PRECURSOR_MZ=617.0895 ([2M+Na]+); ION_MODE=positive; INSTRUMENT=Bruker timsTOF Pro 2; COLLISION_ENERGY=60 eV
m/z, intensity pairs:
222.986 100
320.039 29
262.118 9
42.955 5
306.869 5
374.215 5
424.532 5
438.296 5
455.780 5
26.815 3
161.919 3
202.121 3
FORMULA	C13H15NO3S2
NAME	2-(N-cyclopropyl-1-{4H,6H,7H-thieno[3,2-c]thiopyran-4-yl}formamido)acetic acid
SMILES	O=C(O)CN(C(=O)C1SCCc2sccc21)C1CC1
